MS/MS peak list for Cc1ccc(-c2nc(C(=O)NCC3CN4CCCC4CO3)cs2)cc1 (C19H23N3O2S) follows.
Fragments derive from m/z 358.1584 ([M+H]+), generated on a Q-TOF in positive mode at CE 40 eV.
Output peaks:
Abundant [>30%]: 140.1080 [C8H14NO+], 202.0329 [C11H8NOS+] | Less abundant [5-30%]: 204.0452, 112.1131 [C7H14N+], 114.0923 [C6H12NO+], 138.0921 [C8H12NO+]
Ion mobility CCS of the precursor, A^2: 191.6
